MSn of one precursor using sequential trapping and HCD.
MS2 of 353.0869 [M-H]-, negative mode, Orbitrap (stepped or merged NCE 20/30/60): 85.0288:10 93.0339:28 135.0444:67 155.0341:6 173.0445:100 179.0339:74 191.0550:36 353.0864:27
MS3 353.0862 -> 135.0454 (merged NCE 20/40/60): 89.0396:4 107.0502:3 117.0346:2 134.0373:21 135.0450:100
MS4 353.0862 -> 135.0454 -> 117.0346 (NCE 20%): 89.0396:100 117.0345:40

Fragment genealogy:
C16H17O9- -(C8H10O7)-> C8H7O2- -(H2O)-> C8H5O-
1. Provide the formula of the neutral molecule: C16H18O9
2. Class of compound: Organic oxygen compounds > Organooxygen compounds > Alcohols and polyols
3. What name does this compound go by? Cryptochlorogenic acid
4. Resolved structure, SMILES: C1(O)CC(O)(C(=O)O)CC(O)C1OC(=O)C=Cc1ccc(O)c(O)c1
